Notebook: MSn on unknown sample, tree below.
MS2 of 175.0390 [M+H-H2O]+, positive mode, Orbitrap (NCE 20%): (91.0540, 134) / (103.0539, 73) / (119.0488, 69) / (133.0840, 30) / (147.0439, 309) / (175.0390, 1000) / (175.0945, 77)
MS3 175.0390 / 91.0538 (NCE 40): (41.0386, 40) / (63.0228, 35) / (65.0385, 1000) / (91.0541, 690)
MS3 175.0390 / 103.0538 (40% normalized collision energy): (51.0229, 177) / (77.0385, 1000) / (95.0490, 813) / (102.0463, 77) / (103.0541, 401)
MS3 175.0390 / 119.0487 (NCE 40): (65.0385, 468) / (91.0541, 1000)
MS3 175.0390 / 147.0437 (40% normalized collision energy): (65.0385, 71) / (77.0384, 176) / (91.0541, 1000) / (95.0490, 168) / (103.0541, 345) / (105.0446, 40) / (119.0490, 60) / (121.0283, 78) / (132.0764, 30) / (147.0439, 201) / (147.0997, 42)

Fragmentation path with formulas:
C10H7O3+, minus C3O3 gives C7H7+
C10H7O3+, minus C2O3 gives C8H7+
C10H7O3+, minus C2O2 gives C8H7O+
C10H7O3+, minus CO gives C9H7O2+
Formula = C10H8O4
Smiles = O=C(O)c1oc2ccccc2c1CO
